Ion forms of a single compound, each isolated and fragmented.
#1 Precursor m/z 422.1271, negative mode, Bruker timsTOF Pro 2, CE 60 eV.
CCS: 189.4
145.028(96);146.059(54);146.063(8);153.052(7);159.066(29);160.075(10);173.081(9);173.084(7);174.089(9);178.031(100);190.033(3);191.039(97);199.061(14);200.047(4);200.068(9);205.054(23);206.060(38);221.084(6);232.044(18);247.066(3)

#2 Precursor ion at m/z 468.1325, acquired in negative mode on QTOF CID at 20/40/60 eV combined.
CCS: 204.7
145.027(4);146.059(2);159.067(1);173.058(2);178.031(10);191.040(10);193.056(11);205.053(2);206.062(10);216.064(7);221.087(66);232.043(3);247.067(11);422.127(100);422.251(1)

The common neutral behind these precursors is 423.1344 from 422.1271 as [M-H]-; 423.1343 from 468.1325 as [M+HCOO]-.
What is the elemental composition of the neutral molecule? C19H20F3N5OS. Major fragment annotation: from the [M-H]- precursor, 205.054 C9H9N4S-; 199.061 C10H7N4O-; 191.039 C8H7N4S-; 145.028 C7H4F3-. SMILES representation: CSc1nc2nc(C)c(CCC(=O)NCc3cccc(C(F)(F)F)c3)c(C)n2n1.
